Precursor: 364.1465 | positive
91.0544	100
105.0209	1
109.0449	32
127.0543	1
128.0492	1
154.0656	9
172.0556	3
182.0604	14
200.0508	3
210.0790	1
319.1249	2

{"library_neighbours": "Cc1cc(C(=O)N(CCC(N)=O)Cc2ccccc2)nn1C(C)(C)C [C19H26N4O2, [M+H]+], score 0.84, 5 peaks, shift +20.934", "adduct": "[M+H]+", "formula": "C21H18FN3O2", "precursor_ion": "C21H19FN3O2+", "diagnostic_ions": "109.0449 = fluorobenzyl; 91.0544 = benzyl/tropylium", "groups": "amide, benzene ring, pyridine, aryl fluoride", "smiles": "NC(=O)c1ccc(C(=O)N(Cc2ccccc2)Cc2ccccc2F)cn1", "instrument": "Bruker timsTOF Pro 2", "collision_energy": "40 eV", "ccs": "187.2"}
